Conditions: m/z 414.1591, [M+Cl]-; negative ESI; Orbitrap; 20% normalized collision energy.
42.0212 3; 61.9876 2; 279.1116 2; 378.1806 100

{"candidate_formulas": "C22H25N3O3 (+0.3 ppm), C16H30ClF4NO2 (-1.1 ppm), C14H29N5O5S (+2.0 ppm); 30 CHNOPSFCl formulas within 5 ppm", "formula": "C22H25N3O3", "name": "EiM08-08769", "smiles": "COc1ccc(CNC(=O)C(NC(=O)c2cc3ccccc3[nH]2)C(C)C)cc1"}
